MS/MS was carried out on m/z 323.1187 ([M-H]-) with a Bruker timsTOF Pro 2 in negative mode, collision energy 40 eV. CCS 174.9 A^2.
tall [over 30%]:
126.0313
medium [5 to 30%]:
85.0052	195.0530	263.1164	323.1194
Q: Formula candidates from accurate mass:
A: C14H20N4O3S (+1.1 ppm), C16H21ClF4 (-2.5 ppm), C15H13FN8 (+3.9 ppm), C10H20N4O8 (-6.6 ppm); 49 CHNOPSFCl formulas within 10 ppm
Q: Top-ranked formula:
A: C14H20N4O3S
Q: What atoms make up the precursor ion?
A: C14H19N4O3S-
Q: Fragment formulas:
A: 263.1164 C12H15N4O3-, 195.0530 C7H7N4O3-, 126.0313 C4H4N3O2-
Q: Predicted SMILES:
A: C1CN(C(=O)c2n[nH]c(C)c2[N+](=O)[O-])CC2(CCCCC2)S1
Q: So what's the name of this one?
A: 4-(5-methyl-4-nitro-1H-pyrazole-3-carbonyl)-1-thia-4-azaspiro[5.5]undecane
